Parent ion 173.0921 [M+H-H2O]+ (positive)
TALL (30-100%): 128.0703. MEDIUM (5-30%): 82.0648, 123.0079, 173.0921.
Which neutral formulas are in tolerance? C7H14N2O4 (+0.2 ppm). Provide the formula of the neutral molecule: C7H14N2O4. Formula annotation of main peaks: 128.0703 C6H10NO2+; 82.0648 C5H8N+. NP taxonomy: Amino acids and Peptides / Small peptides. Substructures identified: carboxylic acid, primary amine. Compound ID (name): 2,6-Diaminopimelic acid. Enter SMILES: C(CCC(N)C(=O)O)C(N)C(=O)O. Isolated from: Escherichia coli, Streptomyces sundarbansensis and 14 more. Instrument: Orbitrap ID-X. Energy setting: 20% (normalized).
